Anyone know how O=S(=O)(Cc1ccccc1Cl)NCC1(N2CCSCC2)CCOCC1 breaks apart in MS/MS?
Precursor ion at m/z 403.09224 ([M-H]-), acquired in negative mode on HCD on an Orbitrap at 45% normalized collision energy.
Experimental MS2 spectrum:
mz,intensity,formula
58.99549,68,C2H3S-
61.98776,95,
63.96186,999,O2S-
64.96969,367,HO2S-
91.98055,611,CH2NO2S-
281.94330,28,
343.08807,94,C15H20ClN2O3S-
403.09177,52,C17H24ClN2O3S2-
